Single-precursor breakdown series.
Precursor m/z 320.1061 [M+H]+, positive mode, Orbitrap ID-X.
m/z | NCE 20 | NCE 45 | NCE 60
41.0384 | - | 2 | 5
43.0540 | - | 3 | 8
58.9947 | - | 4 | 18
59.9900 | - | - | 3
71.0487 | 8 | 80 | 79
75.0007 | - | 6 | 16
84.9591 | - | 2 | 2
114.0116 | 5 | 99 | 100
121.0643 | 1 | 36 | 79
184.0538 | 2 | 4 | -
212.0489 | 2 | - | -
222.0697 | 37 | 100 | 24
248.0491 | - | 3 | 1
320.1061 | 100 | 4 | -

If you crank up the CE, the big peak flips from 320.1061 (C15H18N3O3S+) to 114.0116 (C3H4N3S+).
Formula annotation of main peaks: 222.0697 C10H12N3OS+, 121.0643 C8H9O+, 114.0116 C3H4N3S+, 71.0487 C4H7O+
What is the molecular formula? C15H17N3O3S
In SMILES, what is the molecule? COc1ccc(Cc2nnc(NC(=O)C3CCCO3)s2)cc1
